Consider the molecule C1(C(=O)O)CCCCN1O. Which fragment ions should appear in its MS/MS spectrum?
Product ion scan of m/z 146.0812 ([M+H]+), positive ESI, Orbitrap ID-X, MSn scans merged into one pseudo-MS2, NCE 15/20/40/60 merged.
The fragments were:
big peaks (above 30% of base peak): 55.0542 70.0651 82.0650 100.0756 110.0600 128.0706 146.0812
